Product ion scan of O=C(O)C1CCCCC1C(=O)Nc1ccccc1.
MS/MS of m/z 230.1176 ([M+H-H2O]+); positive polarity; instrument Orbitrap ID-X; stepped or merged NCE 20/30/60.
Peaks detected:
    55.0540;14 = C4H7+
    77.0383;14 = C6H5+
    79.0539;8 = C6H7+
    81.0696;31 = C6H9+
    83.0852;38 = C6H11+
    92.0492;68 = C6H6N+
    94.0648;9 = C6H8N+
    95.0488;52 = C6H7O+
    120.0441;100 = C7H6NO+
    202.1227;64 = C13H16NO+
    230.1177;97 = C14H16NO2+
